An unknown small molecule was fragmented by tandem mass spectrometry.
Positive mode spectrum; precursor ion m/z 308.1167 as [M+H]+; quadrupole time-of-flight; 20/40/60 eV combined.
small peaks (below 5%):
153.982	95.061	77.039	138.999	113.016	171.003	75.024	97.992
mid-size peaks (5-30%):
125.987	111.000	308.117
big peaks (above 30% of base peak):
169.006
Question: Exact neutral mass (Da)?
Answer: 307.1088
Question: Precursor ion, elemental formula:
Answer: C15H19ClN3O2+
Question: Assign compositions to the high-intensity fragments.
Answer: 169.006 C8H6ClO2+, 111.000 C6H4Cl+
Question: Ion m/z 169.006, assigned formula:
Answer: C8H6ClO2+
Question: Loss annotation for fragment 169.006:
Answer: C7H13N3
Question: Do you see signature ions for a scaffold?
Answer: 77.039 = phenyl
Question: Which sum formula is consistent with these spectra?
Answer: C15H18ClN3O2
Question: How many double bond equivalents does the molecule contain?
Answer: 8
Question: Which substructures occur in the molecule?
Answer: amide; methoxy; benzene ring; pyrazole; aryl chloride
Question: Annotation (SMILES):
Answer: COc1cc(Cl)ccc1C(=O)NCCCc1cnn(C)c1
